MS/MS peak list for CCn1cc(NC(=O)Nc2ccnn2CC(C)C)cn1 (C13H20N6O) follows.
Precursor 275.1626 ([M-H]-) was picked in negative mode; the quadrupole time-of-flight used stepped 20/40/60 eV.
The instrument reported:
81.0331 5
82.0410 78
138.1039 100
